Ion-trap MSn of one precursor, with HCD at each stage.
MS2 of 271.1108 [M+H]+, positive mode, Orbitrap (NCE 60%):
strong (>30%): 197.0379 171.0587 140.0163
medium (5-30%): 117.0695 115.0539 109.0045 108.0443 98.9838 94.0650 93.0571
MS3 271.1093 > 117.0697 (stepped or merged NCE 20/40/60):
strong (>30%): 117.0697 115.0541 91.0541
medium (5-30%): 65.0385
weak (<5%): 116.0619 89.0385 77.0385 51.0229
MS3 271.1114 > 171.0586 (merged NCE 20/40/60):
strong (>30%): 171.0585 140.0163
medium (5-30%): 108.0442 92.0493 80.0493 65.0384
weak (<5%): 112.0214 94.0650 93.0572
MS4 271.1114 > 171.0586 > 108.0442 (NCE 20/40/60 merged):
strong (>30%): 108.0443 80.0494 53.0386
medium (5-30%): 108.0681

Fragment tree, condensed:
C12H19N2O3S+ -(C5H8O2)-> C7H11N2OS+ -(CH5NS)-> C6H6NO+
What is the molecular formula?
C12H18N2O3S
Compound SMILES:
CC(C)(C)OC(=O)Nc1ccc(S(C)(=N)=O)cc1
